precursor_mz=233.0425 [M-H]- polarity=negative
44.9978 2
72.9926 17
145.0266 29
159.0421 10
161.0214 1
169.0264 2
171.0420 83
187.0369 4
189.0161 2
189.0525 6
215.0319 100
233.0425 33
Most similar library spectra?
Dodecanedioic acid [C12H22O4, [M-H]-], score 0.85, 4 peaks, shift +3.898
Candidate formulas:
C7H14Cl2F2N2 (-1.9 ppm), C16H10S (-2.3 ppm), C10H9F3O3 (-2.6 ppm); 10 CHNOPSFCl formulas within 5 ppm
Neutral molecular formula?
C10H9F3O3
Parent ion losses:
H2O (water) to 215.0319; CO2 (carbon dioxide) to 189.0525; CH2O2 (formic acid (or H2O + CO)) to 187.0369
Suggested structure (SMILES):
O=C(O)C(O)Cc1cccc(C(F)(F)F)c1
MS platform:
Orbitrap ID-X
Energy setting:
stepped or merged NCE 20/30/60
